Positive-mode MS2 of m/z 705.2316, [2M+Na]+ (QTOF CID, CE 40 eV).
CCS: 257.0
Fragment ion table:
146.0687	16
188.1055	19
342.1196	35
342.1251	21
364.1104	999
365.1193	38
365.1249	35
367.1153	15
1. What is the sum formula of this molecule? C18H19N3O2S
2. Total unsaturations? 11
3. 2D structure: C=CCn1c(C)nnc1SCc1cc(=O)oc2cc(C)c(C)cc12
